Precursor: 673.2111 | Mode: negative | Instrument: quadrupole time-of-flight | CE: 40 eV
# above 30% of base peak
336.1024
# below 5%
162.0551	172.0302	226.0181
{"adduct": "[2M-H]-", "formula": "C15H19N3O4S", "precursor_ion": "C30H37N6O8S2-", "fragments": "336.1024 C15H18N3O4S-, 162.0551 C9H8NO2-", "smiles": "O=C(O)c1ccc(CC)c(NS(=O)(=O)c2c[nH]c(C(C)C)n2)c1"}
